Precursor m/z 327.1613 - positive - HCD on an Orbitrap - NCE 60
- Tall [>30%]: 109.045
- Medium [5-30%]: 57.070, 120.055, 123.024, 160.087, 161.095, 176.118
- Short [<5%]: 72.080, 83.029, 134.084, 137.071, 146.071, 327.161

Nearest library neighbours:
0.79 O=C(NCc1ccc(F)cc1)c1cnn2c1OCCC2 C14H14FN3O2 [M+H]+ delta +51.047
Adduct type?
[M+H]+
Monoisotopic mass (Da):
326.1543
Candidate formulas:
C10H20F6N4O (-0.3 ppm), C18H19FN4O (-0.8 ppm), C15H20F2N4O2 (-4.3 ppm); 21 CHNOPSFCl formulas within 5 ppm
What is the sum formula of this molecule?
C18H19FN4O
Formula, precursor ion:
C18H20FN4O+
Molecular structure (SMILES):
c1cc(C(=O)NCc2ccccc2F)nn2cc(C(C)(C)C)nc12
